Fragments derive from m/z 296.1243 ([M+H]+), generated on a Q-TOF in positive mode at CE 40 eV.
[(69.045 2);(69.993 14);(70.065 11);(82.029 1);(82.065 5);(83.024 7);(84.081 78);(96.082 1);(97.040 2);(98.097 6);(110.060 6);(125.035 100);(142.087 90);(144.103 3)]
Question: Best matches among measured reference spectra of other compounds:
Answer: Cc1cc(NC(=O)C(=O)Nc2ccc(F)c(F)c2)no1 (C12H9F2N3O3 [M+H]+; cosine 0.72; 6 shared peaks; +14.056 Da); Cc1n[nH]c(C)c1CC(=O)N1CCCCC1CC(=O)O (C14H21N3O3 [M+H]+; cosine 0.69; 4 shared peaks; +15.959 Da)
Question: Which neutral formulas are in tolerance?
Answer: C9H13F4N7 (+0.6 ppm), C13H17N3O5 (+0.7 ppm), C14H21N3S2 (-2.3 ppm), C8H18ClF4N5 (-5.6 ppm); 28 CHNOPSFCl formulas within 10 ppm
Question: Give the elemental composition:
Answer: C13H17N3O5
Question: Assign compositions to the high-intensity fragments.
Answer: 142.087 C7H12NO2+; 125.035 C5H5N2O2+; 84.081 C5H10N+; 70.065 C4H8N+; 69.993 C2NO2+
Question: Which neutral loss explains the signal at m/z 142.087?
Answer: C6H6N2O3
Question: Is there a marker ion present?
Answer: 84.081 = tetrahydropyridinium (piperidine type)
Question: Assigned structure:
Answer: COC(=O)C1CCCCN1C(=O)C(=O)Nc1cc(C)on1
